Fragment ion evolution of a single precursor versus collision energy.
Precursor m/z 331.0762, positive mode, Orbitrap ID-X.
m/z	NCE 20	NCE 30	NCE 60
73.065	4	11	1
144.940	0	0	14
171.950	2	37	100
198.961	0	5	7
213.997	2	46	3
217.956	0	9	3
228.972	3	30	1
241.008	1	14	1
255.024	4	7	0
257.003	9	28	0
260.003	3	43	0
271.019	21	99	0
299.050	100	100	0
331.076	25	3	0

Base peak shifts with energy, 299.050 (C11H16BrN4O+) first, then 171.950 (C4H3BrN3+) at the top of the ramp.
{"adduct": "[M+H]+", "fragments": "299.050 C11H16BrN4O+; 271.019 C9H12BrN4O+; 260.003 C8H11BrN3O2+; 257.003 C8H10BrN4O+; 241.008 C8H10BrN4+; 228.972 C6H6BrN4O+; 213.997 C7H9BrN3+; 171.950 C4H3BrN3+", "formula": "C12H19BrN4O2", "smiles": "COCCCNC(=O)c1nc(NC(C)C)ncc1Br"}
